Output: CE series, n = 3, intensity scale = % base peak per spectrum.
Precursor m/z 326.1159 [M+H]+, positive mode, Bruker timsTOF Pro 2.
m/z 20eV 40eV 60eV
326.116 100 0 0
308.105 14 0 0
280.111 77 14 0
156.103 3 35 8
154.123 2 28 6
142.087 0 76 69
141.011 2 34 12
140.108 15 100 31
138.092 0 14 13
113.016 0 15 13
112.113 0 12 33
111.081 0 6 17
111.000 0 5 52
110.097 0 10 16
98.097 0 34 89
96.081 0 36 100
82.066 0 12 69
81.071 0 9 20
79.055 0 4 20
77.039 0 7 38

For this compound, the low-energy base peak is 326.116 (C16H21ClNO4+) and the high-energy base peak is 96.081 (C6H10N+).
Question: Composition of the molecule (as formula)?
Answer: C16H20ClNO4
Question: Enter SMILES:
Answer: O=C(O)CC1CCCN(C(=O)COc2ccccc2Cl)CC1
